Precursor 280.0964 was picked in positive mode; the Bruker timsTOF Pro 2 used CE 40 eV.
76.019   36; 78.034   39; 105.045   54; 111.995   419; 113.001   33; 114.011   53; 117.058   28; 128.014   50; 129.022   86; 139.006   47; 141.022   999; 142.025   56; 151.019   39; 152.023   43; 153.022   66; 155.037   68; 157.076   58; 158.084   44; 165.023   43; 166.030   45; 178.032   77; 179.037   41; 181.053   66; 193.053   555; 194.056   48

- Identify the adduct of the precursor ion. [M+H]+
- Which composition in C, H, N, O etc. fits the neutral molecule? C12H14ClN5O
- Assign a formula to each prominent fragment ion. 193.053 C10H10ClN2+; 141.022 C6H6ClN2+; 111.995 C5H3ClN+
- Annotated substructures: alcohol, pyridine, pyrrolidine, aryl chloride
- Connectivity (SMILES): c1(N2CCC(O)(Cn3ccnn3)C2)ncccc1Cl
